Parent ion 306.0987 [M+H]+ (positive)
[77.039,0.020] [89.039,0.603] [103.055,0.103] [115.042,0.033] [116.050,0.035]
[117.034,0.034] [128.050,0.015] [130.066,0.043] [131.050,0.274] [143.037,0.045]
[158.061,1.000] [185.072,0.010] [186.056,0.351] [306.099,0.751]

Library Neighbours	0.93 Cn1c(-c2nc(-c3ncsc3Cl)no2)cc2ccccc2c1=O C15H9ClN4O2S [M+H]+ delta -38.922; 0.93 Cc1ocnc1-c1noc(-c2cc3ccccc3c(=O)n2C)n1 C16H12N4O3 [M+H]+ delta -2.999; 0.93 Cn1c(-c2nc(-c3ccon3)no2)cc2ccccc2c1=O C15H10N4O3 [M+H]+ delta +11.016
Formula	C16H11N5O2
Groups	benzene ring, pyridine
Smiles	Cn1c(-c2nc(-c3cnccn3)no2)cc2ccccc2c1=O
Instrument	Bruker timsTOF Pro 2
Collision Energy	20/40/60 eV combined
Ccs	171.3
